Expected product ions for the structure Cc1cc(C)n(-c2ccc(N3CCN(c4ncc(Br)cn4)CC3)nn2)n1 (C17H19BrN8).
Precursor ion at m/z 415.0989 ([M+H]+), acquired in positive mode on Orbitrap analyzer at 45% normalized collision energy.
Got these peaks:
Major (over 30%): 216.124 199.982
Moderate (5 to 30%): 415.098 225.997 97.076 134.071 202.108 175.098 238.993 242.140
Minor (up to 5%): 374.071 107.060 211.981 146.071 214.108 173.095
